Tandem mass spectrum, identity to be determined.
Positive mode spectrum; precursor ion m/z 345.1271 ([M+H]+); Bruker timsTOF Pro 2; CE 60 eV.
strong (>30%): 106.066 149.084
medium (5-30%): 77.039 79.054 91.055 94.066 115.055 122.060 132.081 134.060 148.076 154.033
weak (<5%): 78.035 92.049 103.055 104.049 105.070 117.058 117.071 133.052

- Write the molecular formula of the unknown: C18H20N2O3S
- Annotated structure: O=S(=O)(NC1CC1c1ccccc1)c1ccc(N(C)C(C)=O)cc1
